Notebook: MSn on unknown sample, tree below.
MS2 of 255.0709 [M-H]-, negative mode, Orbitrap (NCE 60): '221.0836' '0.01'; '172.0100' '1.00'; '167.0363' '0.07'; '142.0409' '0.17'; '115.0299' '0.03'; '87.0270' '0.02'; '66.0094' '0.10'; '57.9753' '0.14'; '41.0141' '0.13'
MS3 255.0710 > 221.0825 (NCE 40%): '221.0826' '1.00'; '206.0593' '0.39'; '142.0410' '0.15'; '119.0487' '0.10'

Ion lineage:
C13H11N4S- -(H2S)-> C13H9N4-
formula: C13H12N4S
class: Indoles and derivatives / Indoles
smiles: C=C(C)CSc1nnc2c(n1)[nH]c1ccccc12
name: Rbin-1
